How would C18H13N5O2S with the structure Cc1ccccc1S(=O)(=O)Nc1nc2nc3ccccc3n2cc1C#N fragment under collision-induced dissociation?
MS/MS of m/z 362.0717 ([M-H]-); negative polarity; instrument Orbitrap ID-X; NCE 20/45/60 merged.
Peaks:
64.0059, 3
65.0138, 5
90.0089, 100
142.0400, 34
207.0540, 20 [C11H5N5-]
208.0618, 24 [C11H6N5-]
362.0702, 40 [C18H12N5O2S-]
